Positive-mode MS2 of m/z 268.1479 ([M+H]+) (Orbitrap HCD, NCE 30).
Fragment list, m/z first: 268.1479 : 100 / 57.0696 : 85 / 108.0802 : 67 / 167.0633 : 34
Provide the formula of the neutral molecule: C13H21N3OS. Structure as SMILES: CC(C)(C)C(=O)Nc1ncc(C2CCNCC2)s1.
